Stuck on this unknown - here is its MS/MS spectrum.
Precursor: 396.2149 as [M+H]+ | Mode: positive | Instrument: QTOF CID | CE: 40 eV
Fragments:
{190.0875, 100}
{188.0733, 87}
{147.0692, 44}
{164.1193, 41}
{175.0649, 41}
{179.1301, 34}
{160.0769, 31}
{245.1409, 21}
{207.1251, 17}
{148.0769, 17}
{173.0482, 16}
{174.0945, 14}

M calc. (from [M+H]+): 396.2149 - 1.0073 = 395.2076 Da
Candidates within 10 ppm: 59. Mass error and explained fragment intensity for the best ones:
C17H26FN7O3 -1.2 ppm, 100%
C20H25N7O2 +1.6 ppm, 100%
C19H29N3O6 +5.0 ppm, 100%
Tie-break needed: C20H25N7O2 = C19H29N3O6 on fragment coverage. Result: C20H25N7O2 (+1.6 ppm, RDBE 12).
Assign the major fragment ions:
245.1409 C13H17N4O+, loss of C7H9N3O
179.1301 C9H15N4+, loss of C11H11N3O2
175.0649 C8H7N4O+, loss of C12H19N3O
164.1193 C9H14N3+, loss of C11H12N4O2
147.0692 C7H7N4+, loss of C13H19N3O2
Verdict: 4-(5-ethyl-1H-1,2,4-triazol-3-yl)-1-[1-(4-methoxyphenyl)-5-methyl-1H-1,2,3-triazole-4-carbonyl]piperidine, formula C20H25N7O2, SMILES CCc1nc(C2CCN(C(=O)c3nnn(-c4ccc(OC)cc4)c3C)CC2)n[nH]1.
